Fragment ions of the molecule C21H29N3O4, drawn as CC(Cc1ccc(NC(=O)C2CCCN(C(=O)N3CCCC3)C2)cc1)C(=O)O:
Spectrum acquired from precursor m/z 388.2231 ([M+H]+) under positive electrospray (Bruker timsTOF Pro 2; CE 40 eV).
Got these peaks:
above 30% of base peak: 209.129 [C11H17N2O2+]; 98.061 [C5H8NO+] | 5-30%: 273.160 [C16H21N2O2+]; 261.124 [C14H17N2O3+]; 243.114 [C14H15N2O2+]; 199.124 [C13H15N2+]; 181.134 [C10H17N2O+]; 134.097 [C9H12N+]; 112.076 [C6H10NO+]; 110.061 [C6H8NO+]; 106.066 [C7H8N+]; 84.082 [C5H10N+] | below 5%: 271.145 [C16H19N2O2+]; 128.071
